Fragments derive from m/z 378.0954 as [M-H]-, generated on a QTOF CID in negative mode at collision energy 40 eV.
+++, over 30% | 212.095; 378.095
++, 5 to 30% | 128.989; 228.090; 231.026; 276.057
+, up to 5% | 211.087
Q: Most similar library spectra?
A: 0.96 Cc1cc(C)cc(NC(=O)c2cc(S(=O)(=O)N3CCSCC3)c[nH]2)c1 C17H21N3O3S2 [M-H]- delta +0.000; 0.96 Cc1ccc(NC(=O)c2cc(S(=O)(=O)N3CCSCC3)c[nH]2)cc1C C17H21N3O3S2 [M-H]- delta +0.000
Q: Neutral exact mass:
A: 379.1024
Q: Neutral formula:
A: C17H21N3O3S2
Q: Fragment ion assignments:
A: 231.026 C8H11N2O2S2-, 212.095 C13H12N2O-, 128.989 C4H3NO2S-
Q: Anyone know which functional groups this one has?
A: amide; sulfonamide; thioether; benzene ring
Q: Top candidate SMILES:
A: O=S(=O)(c1c[nH]c(C(=O)Nc2cccc(CC)c2)c1)N1CCSCC1
